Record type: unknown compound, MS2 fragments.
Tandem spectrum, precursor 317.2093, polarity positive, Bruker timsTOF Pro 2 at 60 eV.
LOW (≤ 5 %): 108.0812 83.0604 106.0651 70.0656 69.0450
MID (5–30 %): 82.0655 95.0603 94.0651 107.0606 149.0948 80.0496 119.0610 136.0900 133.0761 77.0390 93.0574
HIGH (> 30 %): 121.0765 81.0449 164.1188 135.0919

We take [M+H]+, so the intact neutral weighs 317.2093 - 1.0073 = 316.2020 Da.
Against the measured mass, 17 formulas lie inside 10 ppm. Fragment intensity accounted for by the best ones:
C13H25FN6O2 -0.9 ppm, 95%
C14H29N4O2P -2.5 ppm, 95%
C16H24N6O +2.7 ppm, 100%
C15H28N2O5 +7.0 ppm, 55%
C13H28N6OS -7.9 ppm, 95%
C16H24N6O was retained as the molecular formula: +2.7 ppm, RDBE 8, best fragment agreement.
Taking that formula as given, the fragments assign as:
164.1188 C9H14N3+, loss of C7H11N3O
135.0919 C8H11N2+, loss of C8H14N4O
121.0765 C7H9N2+, loss of C9H16N4O
95.0603 C5H7N2+, loss of C11H18N4O
94.0651 C6H8N+, loss of C10H17N5O
82.0655 C5H8N+, loss of C11H17N5O
81.0449 C4H5N2+, loss of C12H20N4O
Structural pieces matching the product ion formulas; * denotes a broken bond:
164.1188 *CN1CCCC(c2ccn[nH]2)C1
135.0919 *CCCC(C*)c1ccn[nH]1
94.0651 *CN1CCCC(*)C1
82.0655 *C1CCCN(*)C1
Formula C16H24N6O - structure c1(C)c(NC(=O)CN2CCCC(c3ccn[nH]3)C2)c(C)nn1C.
